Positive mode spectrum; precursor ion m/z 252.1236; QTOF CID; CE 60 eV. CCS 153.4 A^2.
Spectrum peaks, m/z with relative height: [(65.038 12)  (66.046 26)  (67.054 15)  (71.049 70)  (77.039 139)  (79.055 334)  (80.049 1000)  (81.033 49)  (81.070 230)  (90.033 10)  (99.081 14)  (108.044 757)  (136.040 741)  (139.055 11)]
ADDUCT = [M+H]+
FORMULA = C13H17NO4
NAME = 2-(oxolan-2-yl)ethyl 6-methyl-2-oxo-1,2-dihydropyridine-3-carboxylate
SMILES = C1CCOC1CCOC(=O)c1ccc(C)[nH]c1=O
